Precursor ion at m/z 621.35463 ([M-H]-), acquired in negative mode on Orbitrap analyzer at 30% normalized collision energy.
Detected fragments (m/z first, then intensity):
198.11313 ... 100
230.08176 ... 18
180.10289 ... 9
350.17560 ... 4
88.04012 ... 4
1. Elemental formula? C36H50N2O7
2. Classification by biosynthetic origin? Polyketides > Macrolides > Ansa macrolides
3. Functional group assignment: ester; amide; lactam; phenol; alcohol; methoxy; benzene ring
4. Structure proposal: COC1C=CC=CC=CCC(OC(=O)C(C)NC(=O)C2CCCCC2)C(C)C(O)C(C)=CCCc2cc(O)cc(c2)NC(=O)C1
5. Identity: Trienomycin A
6. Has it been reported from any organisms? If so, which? Streptomyces seoulensis
